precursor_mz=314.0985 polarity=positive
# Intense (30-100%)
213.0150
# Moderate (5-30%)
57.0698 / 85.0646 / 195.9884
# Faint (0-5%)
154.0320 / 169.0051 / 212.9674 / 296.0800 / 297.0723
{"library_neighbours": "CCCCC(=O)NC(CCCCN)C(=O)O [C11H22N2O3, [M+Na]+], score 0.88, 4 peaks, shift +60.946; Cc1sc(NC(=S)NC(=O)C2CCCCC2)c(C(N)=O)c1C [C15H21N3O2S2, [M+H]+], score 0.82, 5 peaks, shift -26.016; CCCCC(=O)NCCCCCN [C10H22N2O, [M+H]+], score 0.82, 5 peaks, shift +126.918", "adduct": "[M+H]+", "formula": "C13H19N3O2S2", "precursor_ion": "C13H20N3O2S2+", "fragments": "213.0150 C8H9N2OS2+; 195.9884 C8H6NOS2+; 85.0646 C5H9O+; 57.0698 C4H9+", "smiles": "Cc1sc(NC(=S)NC(=O)CC(C)C)c(C(N)=O)c1C", "instrument": "Orbitrap ID-X", "collision_energy": "30% (normalized)"}
